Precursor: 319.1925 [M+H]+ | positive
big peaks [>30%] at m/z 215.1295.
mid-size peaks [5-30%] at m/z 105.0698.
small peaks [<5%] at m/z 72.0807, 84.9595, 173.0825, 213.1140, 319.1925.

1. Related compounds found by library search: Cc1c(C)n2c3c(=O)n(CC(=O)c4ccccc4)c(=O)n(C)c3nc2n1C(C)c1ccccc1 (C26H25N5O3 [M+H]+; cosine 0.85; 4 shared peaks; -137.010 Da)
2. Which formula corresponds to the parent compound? C20H22N4
3. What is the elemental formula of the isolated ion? C20H23N4+
4. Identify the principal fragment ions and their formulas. 215.1295 C12H15N4+, 213.1140 C12H13N4+, 173.0825 C9H9N4+, 105.0698 C8H9+
5. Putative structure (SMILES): CC(Nc1nc(N2CCCC2)nc2ccccc12)c1ccccc1
6. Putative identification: importazole
7. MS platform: Orbitrap ID-X
8. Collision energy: NCE 45%
